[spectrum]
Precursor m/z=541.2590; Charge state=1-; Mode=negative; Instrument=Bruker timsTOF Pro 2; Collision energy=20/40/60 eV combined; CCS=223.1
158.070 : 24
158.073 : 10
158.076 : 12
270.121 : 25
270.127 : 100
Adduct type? [2M-H]-
Give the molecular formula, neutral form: C15H17N3O2
Unsaturation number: 9
SMILES: Cc1ccc2ncnc(NC3CCCC3C(=O)O)c2c1
